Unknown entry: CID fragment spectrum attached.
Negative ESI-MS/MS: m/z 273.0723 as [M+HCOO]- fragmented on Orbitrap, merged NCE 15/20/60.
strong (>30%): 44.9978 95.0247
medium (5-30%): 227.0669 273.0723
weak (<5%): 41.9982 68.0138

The [M+HCOO]- assignment implies a neutral mass of 273.0723 - 44.9982 = 228.0741 Da.
Elemental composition C9H12N2O5 (-2.3 ppm, RDBE 5), picked from 8 formulas within 5 ppm.
Product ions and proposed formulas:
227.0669 C9H11N2O5-, loss of formic acid from the adduct (CH2O2)
95.0247 C4H3N2O-, loss of C6H10O6
Substructures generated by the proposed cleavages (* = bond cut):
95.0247 *n1cccnc1=O
Compound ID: Zebularine; molecular formula C9H12N2O5; SMILES O=c1ncccn1C1OC(CO)C(O)C1O
Ontology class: Pyrimidine nucleosides
